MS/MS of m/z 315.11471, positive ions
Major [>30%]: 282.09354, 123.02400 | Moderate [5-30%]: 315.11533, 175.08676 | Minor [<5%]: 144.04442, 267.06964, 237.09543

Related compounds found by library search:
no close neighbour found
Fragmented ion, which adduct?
[M+H]+
Neutral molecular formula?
C17H15FN2O3
Q: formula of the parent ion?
C17H16FN2O3+
Name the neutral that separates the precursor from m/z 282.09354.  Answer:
H3NO
Structure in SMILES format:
C(=CC(=O)c1cccc(F)c1)c1cc(C=CC(=O)NO)n(C)c1
Which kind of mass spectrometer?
Orbitrap ID-X
CE:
NCE 20
